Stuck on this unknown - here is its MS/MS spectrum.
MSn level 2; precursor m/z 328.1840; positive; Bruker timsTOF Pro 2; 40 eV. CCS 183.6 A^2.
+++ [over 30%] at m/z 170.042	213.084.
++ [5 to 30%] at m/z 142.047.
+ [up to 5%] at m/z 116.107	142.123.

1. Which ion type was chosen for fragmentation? [M+H]+
2. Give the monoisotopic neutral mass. 327.1758
3. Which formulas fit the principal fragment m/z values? 213.084 C10H11F2N2O+, 170.042 C8H6F2NO+, 142.047 C7H6F2N+
4. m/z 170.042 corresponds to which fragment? C8H6F2NO+
5. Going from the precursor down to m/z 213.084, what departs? C6H13NO
6. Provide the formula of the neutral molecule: C16H23F2N3O2
7. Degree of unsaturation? 6
8. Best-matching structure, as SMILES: CCC1CN(CCNC(=O)c2ccc(C(C)(F)F)nc2)CCO1
